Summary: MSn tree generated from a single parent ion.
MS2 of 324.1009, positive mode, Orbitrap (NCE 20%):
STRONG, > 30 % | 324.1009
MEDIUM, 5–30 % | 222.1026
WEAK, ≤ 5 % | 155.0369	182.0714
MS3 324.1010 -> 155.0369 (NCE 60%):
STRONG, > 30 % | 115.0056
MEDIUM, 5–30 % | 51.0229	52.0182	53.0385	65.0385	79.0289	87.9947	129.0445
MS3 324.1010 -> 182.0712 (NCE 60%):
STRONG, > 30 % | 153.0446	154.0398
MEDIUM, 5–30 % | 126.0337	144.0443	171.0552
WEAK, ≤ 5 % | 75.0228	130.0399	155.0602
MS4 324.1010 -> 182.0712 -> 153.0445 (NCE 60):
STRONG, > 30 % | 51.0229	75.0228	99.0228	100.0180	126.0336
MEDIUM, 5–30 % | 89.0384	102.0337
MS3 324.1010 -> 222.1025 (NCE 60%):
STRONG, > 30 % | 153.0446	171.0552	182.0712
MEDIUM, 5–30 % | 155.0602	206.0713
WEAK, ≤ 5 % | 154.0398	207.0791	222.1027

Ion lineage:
C17H15ClN5+ -(C10H7N3)-> C7H8ClN2+
C17H15ClN5+ -(C6H7ClN2)-> C11H8N3+ -(CH3N)-> C10H5N2+
C17H15ClN5+ -(C3H3ClN2)-> C14H12N3+
Ion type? [M+H]+. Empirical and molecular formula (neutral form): C17H14ClN5. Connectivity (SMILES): N#Cc1cc(N2CC(Cn3cc(Cl)cn3)C2)nc2ccccc12.
